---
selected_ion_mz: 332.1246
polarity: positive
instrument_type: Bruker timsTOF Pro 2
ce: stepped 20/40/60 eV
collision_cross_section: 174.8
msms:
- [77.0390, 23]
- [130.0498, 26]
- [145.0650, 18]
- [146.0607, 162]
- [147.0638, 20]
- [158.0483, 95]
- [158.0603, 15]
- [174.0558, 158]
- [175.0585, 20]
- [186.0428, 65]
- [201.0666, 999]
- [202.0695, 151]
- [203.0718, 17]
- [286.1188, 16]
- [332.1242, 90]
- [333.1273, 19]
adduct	[M+H]+
formula	C16H17N3O5
smiles	COc1ccc(-c2n[nH]cc2C(=O)N2CCOC(C(=O)O)C2)cc1
name	4-[3-(4-methoxyphenyl)-1H-pyrazole-4-carbonyl]morpholine-2-carboxylic acid
